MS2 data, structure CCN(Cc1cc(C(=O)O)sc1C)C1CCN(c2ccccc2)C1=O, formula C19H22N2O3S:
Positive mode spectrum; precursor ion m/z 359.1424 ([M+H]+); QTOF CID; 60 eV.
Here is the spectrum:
155.0165	100
127.0215	43
77.0389	28
109.0108	28
137.0064	23
111.0264	22
106.0656	18
Collision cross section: 187.6
